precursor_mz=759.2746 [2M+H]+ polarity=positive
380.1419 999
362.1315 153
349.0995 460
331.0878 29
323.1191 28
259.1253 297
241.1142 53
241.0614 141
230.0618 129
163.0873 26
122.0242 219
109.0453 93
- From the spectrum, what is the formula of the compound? C21H18FN3O3
- Key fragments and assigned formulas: 109.0453 C7H6F+
- Are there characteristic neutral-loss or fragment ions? 109.0453 = fluorobenzyl
- Substructures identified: amide, benzene ring, pyridine, aryl fluoride
- Write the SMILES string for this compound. CNC(=O)c1cccc(NC(=O)c2cccnc2OCc2ccccc2F)c1
- Instrument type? Bruker timsTOF Pro 2
- CE: stepped 20/40/60 eV
- Collision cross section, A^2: 257.2
